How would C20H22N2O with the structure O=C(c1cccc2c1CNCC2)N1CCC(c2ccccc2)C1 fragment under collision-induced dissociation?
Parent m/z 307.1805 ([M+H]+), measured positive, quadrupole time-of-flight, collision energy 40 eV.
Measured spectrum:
W ≤ 5 %:
91.0550 [C7H7+]	103.0548 [C8H7+]	117.0580 [C8H7N+]	117.0707 [C9H9+]	132.0826 [C9H10N+]	133.0654 [C9H9O+]
M 5–30 %:
115.0549 [C9H7+]	131.0864 [C10H11+]	143.0495 [C10H7O+]
S > 30 %:
160.0763 [C10H10NO+]
CCS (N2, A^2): 170.6
